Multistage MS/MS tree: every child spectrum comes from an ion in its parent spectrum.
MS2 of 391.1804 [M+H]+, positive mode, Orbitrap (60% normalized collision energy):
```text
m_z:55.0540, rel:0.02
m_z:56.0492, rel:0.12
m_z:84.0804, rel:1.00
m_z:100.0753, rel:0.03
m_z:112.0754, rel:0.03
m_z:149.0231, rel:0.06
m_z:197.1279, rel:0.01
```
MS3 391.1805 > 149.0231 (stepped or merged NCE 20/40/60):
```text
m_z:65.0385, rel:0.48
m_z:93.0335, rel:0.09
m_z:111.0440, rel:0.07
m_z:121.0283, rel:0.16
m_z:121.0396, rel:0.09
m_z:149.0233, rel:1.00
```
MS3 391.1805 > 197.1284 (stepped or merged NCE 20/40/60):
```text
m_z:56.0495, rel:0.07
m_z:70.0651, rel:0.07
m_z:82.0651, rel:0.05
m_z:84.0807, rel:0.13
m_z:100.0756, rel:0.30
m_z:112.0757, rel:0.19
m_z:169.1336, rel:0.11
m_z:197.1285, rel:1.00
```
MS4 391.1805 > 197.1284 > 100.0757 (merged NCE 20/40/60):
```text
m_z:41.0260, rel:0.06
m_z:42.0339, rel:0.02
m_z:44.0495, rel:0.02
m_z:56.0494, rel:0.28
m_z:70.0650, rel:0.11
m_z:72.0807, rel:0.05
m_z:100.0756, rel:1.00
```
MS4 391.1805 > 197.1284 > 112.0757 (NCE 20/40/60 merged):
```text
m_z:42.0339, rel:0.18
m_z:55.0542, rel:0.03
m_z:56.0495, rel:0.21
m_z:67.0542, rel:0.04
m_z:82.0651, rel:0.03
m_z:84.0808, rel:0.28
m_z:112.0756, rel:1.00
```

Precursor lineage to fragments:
C19H27N4O3S+ -(C9H10N2OS)-> C10H17N2O2+ -(C5H7NO)-> C5H10NO+
C19H27N4O3S+ -(C9H10N2OS)-> C10H17N2O2+ -(C4H7NO)-> C6H10NO+
Q: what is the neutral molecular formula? C19H26N4O3S
Best-matching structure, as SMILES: COc1cc2nc(C)sc2cc1NC(=O)N1CCCC1CN1CCOCC1
